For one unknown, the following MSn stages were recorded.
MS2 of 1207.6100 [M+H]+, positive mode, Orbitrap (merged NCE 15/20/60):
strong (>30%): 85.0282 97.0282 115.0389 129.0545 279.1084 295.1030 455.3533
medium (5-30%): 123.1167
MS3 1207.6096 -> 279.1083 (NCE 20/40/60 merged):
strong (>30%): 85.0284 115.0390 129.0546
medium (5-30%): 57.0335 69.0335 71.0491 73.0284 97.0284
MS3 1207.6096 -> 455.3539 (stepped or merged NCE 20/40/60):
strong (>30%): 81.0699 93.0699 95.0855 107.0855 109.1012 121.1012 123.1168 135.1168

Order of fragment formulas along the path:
C58H95O26+ -(C28H48O23)-> C30H47O3+
Assigned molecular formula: C58H94O26
Which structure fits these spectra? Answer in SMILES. CC(C)=CC1CC(C)(O)C2C3CCC4C5(C)CCC(OC6OCC(O)C(OC7OC(COC8OC(CO)C(O)C(O)C8O)C(O)C(O)C7OC7OCC(O)C(O)C7O)C6OC6OC(C)C(O)C(O)C6O)C(C)(C)C5CCC4(C)C34COC2(C4)O1
Which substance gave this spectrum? Jujuboside A
